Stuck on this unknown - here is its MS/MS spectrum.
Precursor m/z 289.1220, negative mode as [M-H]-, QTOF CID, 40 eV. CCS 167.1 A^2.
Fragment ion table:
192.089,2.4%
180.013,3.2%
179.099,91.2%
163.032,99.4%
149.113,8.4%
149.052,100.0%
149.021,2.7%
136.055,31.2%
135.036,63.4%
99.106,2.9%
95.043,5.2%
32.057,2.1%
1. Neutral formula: C13H15FN6O
2. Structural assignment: N1(C)CCCN(C(=O)Cn2cnnn2)c2ccc(F)cc21
